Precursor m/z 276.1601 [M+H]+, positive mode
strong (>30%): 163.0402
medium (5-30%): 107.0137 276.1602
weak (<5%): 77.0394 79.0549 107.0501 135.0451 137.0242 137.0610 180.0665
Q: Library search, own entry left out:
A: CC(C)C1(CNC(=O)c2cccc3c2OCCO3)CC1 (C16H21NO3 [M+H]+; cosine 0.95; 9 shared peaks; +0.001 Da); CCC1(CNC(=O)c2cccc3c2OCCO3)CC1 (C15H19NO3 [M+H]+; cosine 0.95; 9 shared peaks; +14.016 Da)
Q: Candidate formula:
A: C16H21NO3
Q: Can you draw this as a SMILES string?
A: CCCC1(CNC(=O)c2cccc3c2OCCO3)CC1
Q: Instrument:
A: Bruker timsTOF Pro 2
Q: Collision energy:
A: stepped 20/40/60 eV
Q: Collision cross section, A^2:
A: 165.7
